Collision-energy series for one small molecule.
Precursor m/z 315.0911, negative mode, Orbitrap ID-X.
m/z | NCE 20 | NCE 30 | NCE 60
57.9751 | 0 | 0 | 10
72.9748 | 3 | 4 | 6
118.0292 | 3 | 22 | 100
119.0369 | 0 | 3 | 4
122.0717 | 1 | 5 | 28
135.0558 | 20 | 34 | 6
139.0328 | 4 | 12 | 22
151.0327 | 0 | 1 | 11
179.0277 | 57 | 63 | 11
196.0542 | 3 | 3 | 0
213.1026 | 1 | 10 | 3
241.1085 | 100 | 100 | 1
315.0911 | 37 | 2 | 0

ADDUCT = [M-H]-
FRAGMENTS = 179.0277 C8H7N2OS-; 151.0327 C7H7N2S-; 139.0328 C6H7N2S-; 135.0558 C7H7N2O-; 118.0292 C7H4NO-; 57.9751 CNS-
FORMULA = C15H16N4O2S
SMILES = c1(C)cc(C)nc(SCC(=O)NN=Cc2cccc(O)c2)n1
